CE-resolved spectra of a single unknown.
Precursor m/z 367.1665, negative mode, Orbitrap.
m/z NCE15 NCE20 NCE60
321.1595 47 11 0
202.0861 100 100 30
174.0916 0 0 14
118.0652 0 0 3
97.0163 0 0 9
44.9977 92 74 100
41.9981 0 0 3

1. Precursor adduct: [M+HCOO]-
2. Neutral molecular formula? C20H22N2O2
3. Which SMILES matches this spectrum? Cc1ccc(N2CC(C(=O)NC(C)c3ccccc3)CC2=O)cc1
